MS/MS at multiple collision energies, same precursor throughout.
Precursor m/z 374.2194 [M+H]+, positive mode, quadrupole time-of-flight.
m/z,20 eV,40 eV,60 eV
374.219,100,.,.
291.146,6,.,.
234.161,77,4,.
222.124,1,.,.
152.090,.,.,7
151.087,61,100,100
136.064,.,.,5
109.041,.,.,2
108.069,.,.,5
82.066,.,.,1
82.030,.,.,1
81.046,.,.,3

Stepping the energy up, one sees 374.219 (C19H28N5O3+) lose its lead to 151.087 (C8H11N2O+).
Label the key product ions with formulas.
234.161 C13H20N3O+; 151.087 C8H11N2O+
Molecular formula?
C19H27N5O3
What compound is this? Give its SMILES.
CC(C)c1cc(C(=O)N2CCCCC2c2nnc(C3CCCO3)o2)n(C)n1
